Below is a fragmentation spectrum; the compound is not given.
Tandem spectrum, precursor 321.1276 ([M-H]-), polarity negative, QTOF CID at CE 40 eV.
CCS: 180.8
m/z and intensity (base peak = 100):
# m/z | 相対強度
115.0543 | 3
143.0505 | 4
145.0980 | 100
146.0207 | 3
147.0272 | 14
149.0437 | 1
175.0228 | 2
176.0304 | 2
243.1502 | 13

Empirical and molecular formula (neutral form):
C16H22N2O3S
SMILES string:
CN(C)CCN(CC(=O)O)C(=O)C1SCCc2ccccc21
What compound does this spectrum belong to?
2-[1-(3,4-dihydro-1H-2-benzothiopyran-1-yl)-N-[2-(dimethylamino)ethyl]formamido]acetic acid
